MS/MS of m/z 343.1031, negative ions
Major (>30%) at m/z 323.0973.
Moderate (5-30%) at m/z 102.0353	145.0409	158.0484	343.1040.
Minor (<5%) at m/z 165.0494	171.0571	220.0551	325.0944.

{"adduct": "[M-H]-", "neutral_mass": "344.1107", "formula": "C17H17FN4OS", "precursor_ion": "C17H16FN4OS-", "fragments": "323.0973 C17H15N4OS-; 220.0551 C10H10N3OS-; 158.0484 C9H6N2O-; 145.0409 C8H5N2O-; 102.0353 C7H4N-", "neutral_losses": "FH (hydrogen fluoride) to 323.0973", "smiles": "n1ccsc1CN1CC(F)CC1CNC(=O)c1ccc(C#N)cc1", "instrument": "Bruker timsTOF Pro 2", "collision_energy": "stepped 20/40/60 eV", "ccs": "182.9"}
